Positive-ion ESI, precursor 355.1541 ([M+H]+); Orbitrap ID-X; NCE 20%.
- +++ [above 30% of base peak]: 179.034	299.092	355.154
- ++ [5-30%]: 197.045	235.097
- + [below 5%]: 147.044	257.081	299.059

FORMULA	C21H22O5
CLASS	Phenylpropanoids and polyketides > Flavonoids > Flavans
SMILES	COc1cc(O)c(CC=C(C)C)c2c1C(=O)CC(c1ccc(O)cc1)O2
NAME	Isoxanthohumol(Sophora)
